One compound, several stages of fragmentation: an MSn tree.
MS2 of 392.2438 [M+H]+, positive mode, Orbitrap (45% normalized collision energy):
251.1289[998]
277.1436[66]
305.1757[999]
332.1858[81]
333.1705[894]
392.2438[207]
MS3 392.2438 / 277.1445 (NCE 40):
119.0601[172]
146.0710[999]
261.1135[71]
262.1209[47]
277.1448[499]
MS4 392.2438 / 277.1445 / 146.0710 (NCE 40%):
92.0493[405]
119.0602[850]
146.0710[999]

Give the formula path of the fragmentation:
C23H30N5O+, minus C6H13NO gives C17H17N4+
{"formula": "C23H29N5O", "smiles": "Cc1ccc(-c2cc3c(N4CCC(C(=O)NC(C)C)CC4)nccn3n2)c(C)c1", "name": "1-[2-(2,4-DIMETHYLPHENYL)PYRAZOLO[1,5-A]PYRAZIN-4-YL]-N-(PROPAN-2-YL)PIPERIDINE-4-CARBOXAMIDE"}
